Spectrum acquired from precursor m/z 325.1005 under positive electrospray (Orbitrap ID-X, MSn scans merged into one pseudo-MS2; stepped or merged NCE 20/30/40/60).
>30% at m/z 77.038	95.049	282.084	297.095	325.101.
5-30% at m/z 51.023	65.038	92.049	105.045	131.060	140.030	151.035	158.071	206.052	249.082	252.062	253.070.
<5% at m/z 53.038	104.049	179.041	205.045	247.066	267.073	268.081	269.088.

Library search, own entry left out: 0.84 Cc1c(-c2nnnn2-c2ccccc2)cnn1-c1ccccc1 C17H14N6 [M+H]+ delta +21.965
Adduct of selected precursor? [M+H]+
Formula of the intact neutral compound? C16H10F2N6
Molecular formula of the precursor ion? C16H11F2N6+
Fragment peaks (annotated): 77.038 C6H5+
Peaks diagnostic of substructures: 77.038 = phenyl
Connectivity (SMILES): n1(-c2ccccc2)nnnc1-c1cn[nH]c1-c1cc(F)cc(F)c1
